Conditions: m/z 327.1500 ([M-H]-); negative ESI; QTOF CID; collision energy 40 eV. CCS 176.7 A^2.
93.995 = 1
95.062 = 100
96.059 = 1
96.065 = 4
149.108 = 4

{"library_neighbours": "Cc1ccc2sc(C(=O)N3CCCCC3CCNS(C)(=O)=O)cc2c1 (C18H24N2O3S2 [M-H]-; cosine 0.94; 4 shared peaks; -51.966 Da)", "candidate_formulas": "C14H24N4O3S (+1.1 ppm), C19H21FN2O2 (-4.4 ppm), C14H27ClF2N2S (+6.5 ppm), C13H27Cl2FN4 (-7.3 ppm), C17H26FO3P (-9.4 ppm); 43 CHNOPSFCl formulas within 10 ppm", "formula": "C14H24N4O3S", "precursor_ion": "C14H23N4O3S-", "fragments": "149.108 C9H13N2-; 95.062 C5H7N2-", "rdbe": "5", "smiles": "Cc1cc(C)n(C2CCCN(C(=O)CCNS(C)(=O)=O)C2)n1"}
